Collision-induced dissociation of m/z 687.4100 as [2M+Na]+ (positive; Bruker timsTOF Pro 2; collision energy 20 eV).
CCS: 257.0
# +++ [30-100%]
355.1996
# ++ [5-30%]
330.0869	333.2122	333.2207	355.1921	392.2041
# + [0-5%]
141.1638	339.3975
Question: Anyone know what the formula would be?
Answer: C19H28N2O3
Question: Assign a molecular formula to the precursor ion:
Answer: C38H56N4NaO6+
Question: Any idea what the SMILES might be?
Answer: Cc1ccccc1CNC(=O)CN1CCOCC1C1CCCC1O
